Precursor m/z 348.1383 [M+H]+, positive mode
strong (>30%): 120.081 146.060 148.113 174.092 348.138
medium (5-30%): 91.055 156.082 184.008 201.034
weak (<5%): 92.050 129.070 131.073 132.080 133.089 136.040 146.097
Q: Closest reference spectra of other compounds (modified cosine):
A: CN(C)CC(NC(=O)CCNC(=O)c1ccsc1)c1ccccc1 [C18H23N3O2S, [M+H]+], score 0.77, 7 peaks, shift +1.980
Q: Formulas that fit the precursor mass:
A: C14H22FN3O4S (-1.4 ppm), C17H21N3O3S (+1.9 ppm), C15H23FNO5P (+3.6 ppm), C11H21ClF3N5O2 (-7.4 ppm), C22H21NOS (-9.7 ppm); 71 CHNOPSFCl formulas within 10 ppm
Q: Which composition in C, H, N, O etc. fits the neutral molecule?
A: C17H21N3O3S
Q: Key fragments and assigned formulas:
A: 184.008 C7H6NO3S+; 174.092 C11H12NO+; 156.082 C11H10N+; 148.113 C10H14N+; 146.097 C10H12N+; 146.060 C9H8NO+; 120.081 C8H10N+; 91.055 C7H7+
Q: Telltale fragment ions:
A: 91.055 = benzyl/tropylium
Q: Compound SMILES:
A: c1cc2c(cc1C)N(C(=O)c1[nH]c(C)c(S(N)(=O)=O)c1C)CCC2
Q: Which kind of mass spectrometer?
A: Bruker timsTOF Pro 2
Q: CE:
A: stepped 20/40/60 eV
Q: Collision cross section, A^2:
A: 181.9
